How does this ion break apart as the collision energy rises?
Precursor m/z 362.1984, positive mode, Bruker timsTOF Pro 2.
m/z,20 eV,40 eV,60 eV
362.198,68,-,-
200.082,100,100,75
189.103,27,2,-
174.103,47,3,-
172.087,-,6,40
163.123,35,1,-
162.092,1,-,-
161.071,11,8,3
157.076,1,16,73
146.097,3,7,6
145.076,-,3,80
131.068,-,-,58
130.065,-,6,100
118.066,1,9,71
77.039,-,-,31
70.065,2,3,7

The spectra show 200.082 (C11H10N3O+) as the strongest signal at low energy, with 130.065 (C9H8N+) taking its place at high energy.
{"adduct": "[M+H]+", "formula": "C21H23N5O", "smiles": "N(c1ccccc1)C1CCN(C(=O)Nc2cnn(-c3ccccc3)c2C)C1"}
